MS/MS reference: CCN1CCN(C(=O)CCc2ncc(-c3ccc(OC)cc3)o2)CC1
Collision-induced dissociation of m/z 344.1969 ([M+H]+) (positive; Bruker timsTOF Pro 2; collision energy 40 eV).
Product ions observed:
* 188.0710:100 (C11H10NO2+)
* 133.0651:48
* 230.0813:22 (C13H12NO3+)
* 115.1233:8 (C6H15N2+)
* 147.0808:4
* 202.0865:3 (C12H12NO2+)
